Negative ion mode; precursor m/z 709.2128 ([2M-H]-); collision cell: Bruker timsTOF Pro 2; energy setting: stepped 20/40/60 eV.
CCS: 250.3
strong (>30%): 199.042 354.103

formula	C17H17N5O2S
